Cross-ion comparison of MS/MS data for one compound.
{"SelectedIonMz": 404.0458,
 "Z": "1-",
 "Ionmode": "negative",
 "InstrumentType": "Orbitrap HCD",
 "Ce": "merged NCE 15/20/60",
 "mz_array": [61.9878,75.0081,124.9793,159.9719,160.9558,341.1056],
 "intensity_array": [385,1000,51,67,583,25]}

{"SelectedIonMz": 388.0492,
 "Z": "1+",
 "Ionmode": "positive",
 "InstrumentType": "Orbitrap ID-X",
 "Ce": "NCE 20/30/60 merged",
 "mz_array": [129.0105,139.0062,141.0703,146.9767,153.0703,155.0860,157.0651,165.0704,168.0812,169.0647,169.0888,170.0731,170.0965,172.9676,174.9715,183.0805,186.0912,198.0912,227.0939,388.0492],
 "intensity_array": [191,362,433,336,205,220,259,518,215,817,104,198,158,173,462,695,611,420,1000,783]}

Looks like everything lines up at 405.0531 from 404.0458 as [M-H]-, 405.0525 from 388.0492 as [M+H-H2O]+ neutral.
FORMULA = C20H17Cl2NO4
FRAGMENTS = from the [M+H-H2O]+ precursor, 227.0939 C14H13NO2+, 186.0912 C12H12NO+, 174.9715 C7H5Cl2O+, 169.0647 C12H9O+, 141.0703 C11H9+
SMILES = O=C(COc1ccc(Cl)cc1Cl)NCC(O)c1ccc(-c2ccco2)cc1
NAME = 2-(2,4-dichlorophenoxy)-N-{2-[4-(furan-2-yl)phenyl]-2-hydroxyethyl}acetamide
